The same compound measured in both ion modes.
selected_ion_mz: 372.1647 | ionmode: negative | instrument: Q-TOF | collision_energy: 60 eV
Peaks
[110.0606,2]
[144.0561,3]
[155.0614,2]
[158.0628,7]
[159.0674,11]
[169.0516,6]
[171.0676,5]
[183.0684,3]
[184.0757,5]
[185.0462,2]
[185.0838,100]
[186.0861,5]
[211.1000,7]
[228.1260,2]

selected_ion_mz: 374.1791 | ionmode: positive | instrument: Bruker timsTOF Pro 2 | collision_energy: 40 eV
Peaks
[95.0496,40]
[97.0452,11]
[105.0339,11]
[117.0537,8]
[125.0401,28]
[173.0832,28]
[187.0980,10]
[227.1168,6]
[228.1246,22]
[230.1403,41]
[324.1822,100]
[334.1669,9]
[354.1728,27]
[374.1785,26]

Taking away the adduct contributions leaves 373.1720 from 372.1647 as [M-H]-; 373.1718 from 374.1791 as [M+H]+.
Neutral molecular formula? C19H21F2N5O. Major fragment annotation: from the [M-H]- precursor, 185.0838 C10H9N4-, 171.0676 C9H7N4-, 169.0516 C9H5N4-, 159.0674 C8H7N4-. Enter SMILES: O=C(N1CCN(c2cc(-c3cccnc3)n[nH]2)CC1)C12CCCC1C2(F)F.
